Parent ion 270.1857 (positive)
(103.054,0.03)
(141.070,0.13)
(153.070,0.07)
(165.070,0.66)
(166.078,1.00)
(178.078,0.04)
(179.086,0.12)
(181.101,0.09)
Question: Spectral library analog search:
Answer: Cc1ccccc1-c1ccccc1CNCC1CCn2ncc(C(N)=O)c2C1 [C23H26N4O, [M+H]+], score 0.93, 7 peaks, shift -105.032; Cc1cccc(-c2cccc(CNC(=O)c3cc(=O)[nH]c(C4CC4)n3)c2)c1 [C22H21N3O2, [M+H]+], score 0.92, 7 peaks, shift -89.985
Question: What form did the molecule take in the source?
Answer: [M+H]+
Question: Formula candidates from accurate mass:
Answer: C10H25ClFN5 (+0.6 ppm), C18H23NO (+1.7 ppm), C15H24FNO2 (-2.5 ppm), C8H21F2N7O (+3.2 ppm)
Question: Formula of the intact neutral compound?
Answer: C18H23NO
Question: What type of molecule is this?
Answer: Benzenoids > Benzene and substituted derivatives > Diphenylmethanes
Question: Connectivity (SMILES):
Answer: Cc1ccccc1C(OCCN(C)C)c1ccccc1
Question: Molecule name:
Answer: Lopac-O-3752
Question: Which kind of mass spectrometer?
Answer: Orbitrap ID-X
Question: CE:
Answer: NCE 60
